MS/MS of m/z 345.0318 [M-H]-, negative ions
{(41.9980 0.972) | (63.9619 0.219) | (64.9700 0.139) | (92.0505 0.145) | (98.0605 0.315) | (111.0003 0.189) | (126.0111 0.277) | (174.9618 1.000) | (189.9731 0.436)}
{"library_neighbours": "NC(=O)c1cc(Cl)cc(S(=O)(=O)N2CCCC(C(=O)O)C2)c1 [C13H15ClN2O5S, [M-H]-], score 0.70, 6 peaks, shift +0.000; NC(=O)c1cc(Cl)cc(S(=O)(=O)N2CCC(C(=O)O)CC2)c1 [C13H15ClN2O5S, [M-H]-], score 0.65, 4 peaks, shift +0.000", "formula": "C13H15ClN2O5S", "precursor_ion": "C13H14ClN2O5S-", "fragments": "189.9731 C6H5ClNO2S-; 174.9618 C6H4ClO2S-; 111.0003 C6H4Cl-; 98.0605 C5H8NO-; 92.0505 C6H6N-; 64.9700 HO2S-; 63.9619 O2S-; 41.9980 CNO-", "diagnostic_ions": "41.9980 = cyanate", "smiles": "NC(=O)C1CCCN(S(=O)(=O)c2ccc(C(=O)O)cc2Cl)C1", "instrument": "Orbitrap ID-X", "collision_energy": "60% (normalized)"}
